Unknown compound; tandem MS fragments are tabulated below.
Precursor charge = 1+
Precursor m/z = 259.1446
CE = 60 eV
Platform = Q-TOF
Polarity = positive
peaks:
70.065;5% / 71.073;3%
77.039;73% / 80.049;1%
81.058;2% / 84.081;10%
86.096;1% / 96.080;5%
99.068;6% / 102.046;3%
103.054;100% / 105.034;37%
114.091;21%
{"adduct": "[M+H]+", "formula": "C15H18N2O2", "smiles": "CC1CN(Cc2ncc(-c3ccccc3)o2)CCO1"}
